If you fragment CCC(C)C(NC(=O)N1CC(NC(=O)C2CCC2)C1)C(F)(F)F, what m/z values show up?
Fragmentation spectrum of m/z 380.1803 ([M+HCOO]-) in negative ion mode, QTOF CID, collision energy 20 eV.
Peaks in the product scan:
strong (>30%): 294.162 314.168 334.175
medium (5-30%): 82.066 134.079 153.103 274.157
CCS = 196.4
